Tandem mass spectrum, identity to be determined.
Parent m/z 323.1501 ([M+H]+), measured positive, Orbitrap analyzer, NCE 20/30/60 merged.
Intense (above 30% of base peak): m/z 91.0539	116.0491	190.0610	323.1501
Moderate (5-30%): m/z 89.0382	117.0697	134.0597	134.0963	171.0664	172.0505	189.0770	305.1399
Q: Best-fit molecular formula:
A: C18H18N4O2
Q: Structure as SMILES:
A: O=C(NC(CO)Cc1ccccc1)c1cc(-c2ccccn2)n[nH]1
